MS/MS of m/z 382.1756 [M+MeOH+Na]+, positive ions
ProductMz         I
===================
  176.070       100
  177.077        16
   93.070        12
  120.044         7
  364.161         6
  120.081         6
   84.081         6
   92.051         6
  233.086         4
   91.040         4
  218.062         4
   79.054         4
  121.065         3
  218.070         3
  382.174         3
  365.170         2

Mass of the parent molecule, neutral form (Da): 327.1583
Empirical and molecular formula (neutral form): C18H21N3O3
Major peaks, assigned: 177.077 C10H11NO2+, 176.070 C10H10NO2+, 120.081 C8H10N+, 120.044 C7H6NO+, 93.070 C7H9+
Any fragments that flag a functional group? 84.081 = tetrahydropyridinium (piperidine type)
Suggested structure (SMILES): CC1CCN(C(=O)COc2cccc(Oc3ncccn3)c2)CC1
Record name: 1-(4-methylpiperidin-1-yl)-2-[3-(pyrimidin-2-yloxy)phenoxy]ethan-1-one
Which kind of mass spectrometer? Bruker timsTOF Pro 2
CE: 40 eV
Collision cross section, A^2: 201.5
